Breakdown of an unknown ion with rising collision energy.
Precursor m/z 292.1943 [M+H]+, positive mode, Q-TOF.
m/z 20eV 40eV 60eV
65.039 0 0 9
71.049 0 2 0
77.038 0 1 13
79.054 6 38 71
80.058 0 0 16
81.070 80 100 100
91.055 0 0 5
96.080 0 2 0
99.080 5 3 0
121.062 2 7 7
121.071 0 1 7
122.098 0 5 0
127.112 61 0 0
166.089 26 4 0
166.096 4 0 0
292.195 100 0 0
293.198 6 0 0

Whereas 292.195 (C14H30NO3S+) is the most intense fragment under gentle conditions, 81.070 (C6H9+) prevails under harsh ones.
- Which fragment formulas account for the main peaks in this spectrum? 166.089 C6H16NO2S+, 127.112 C8H15O+, 81.070 C6H9+, 79.054 C6H7+, 77.038 C6H5+
- Best-fit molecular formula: C14H29NO3S
- Molecular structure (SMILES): CCCN(CCS(C)(=O)=O)C1CC(OCC)C1(C)C
